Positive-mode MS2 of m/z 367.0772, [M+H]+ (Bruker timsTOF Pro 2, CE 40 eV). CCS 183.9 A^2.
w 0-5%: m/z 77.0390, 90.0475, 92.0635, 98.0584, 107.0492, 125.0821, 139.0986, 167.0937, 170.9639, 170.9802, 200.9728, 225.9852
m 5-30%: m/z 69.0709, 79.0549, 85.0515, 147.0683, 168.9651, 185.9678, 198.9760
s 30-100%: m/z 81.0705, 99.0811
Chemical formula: C15H19BrN4O2
Annotated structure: Cc1cc(Br)ccc1OCc1nnnn1CC1CCOCC1
